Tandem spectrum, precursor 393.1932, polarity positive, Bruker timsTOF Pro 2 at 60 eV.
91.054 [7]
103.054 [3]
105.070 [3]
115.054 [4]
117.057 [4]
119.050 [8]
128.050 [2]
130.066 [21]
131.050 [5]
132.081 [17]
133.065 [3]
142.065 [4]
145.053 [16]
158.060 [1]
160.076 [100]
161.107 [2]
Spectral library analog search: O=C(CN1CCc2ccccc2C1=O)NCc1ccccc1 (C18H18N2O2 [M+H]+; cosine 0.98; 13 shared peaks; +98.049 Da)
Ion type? [M+H]+
Calc. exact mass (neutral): 392.1848
Empirical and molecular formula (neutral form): C22H24N4O3
Which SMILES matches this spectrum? NC(=O)CN1CCc2ccc(NC(=O)CN3CCc4ccccc4C3=O)cc2C1
